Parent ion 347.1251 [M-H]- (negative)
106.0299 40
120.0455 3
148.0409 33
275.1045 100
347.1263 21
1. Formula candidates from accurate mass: C17H20N2O6 (+0.7 ppm), C11H26Cl2N4O4 (-2.1 ppm), C11H21F4N4O2P (-4.2 ppm), C9H23F2N6O2PS (+4.3 ppm), C12H24Cl2F2N4O (+8.2 ppm); 84 CHNOPSFCl formulas within 10 ppm
2. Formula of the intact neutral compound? C17H20N2O6
3. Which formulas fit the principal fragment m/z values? 275.1045 C14H15N2O4-, 148.0409 C8H6NO2-, 106.0299 C6H4NO-
4. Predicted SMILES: O=C(O)CCN(C(=O)c1ccc2c(c1)OCC(=O)N2)C1CCOCC1
5. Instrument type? Bruker timsTOF Pro 2
6. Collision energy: stepped 20/40/60 eV
7. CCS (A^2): 186.1
